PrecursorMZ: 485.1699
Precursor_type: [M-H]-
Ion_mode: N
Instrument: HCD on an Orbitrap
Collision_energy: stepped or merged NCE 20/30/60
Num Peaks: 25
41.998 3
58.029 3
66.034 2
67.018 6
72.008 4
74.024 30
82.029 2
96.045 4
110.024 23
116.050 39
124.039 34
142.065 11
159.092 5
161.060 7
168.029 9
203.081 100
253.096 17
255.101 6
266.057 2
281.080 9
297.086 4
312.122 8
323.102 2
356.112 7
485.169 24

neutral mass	486.1791
precursor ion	C28H25N2O6-
fragments	203.081 C11H11N2O2-; 124.039 C6H6NO2-; 116.050 C8H6N-; 110.024 C5H4NO2-; 74.024 C2H4NO2-
diagnostic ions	74.024 = glycinate
formula	C28H26N2O6
rdbe	17
class	Phenylpropanoids and polyketides / Coumarins and derivatives
groups	carboxylic acid, amide, benzene ring, indole, furan
smiles	Cc1oc2cc3oc(=O)c(CCC(=O)NC(Cc4c[nH]c5ccccc45)C(=O)O)c(C)c3cc2c1C
name	EiM07-28450
